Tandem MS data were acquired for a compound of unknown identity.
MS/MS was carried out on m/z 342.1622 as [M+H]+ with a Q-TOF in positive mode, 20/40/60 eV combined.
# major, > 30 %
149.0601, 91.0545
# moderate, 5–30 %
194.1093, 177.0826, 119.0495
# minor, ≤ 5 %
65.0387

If [M+H]+ is correct, the neutral compound is 342.1622 - 1.0073 = 341.1549 Da.
10 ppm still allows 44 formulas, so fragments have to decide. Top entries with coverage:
C16H21F2N3O3 -0.5 ppm, 100%
C19H20FN3O2 +2.8 ppm, 100%
C11H19N9O4 -3.2 ppm, 100%
Candidates C19H20FN3O2 and C11H19N9O4 explain the spectrum equally; C19H20FN3O2 is correct (+2.8 ppm, RDBE 11).
Consistent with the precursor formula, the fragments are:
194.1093 C10H13FN3+, loss of C9H8O2
177.0826 C10H10FN2+, loss of C9H11NO2
149.0601 C9H9O2+, loss of C10H12FN3
119.0495 C8H7O+, loss of C11H14FN3O
91.0545 C7H7+, loss of C12H14FN3O2; benzyl/tropylium
Substructure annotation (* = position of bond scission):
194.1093 *NCc1nc2cc(F)ccc2n1CC
177.0826 *Cc1nc2cc(F)ccc2n1CC
149.0601 *C(C)c1ccc2c(c1)OCO2
Pretty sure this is CCn1c(CNC(C)c2ccc3c(c2)OCO3)nc2cc(F)ccc21 - formula checks out as C19H20FN3O2.
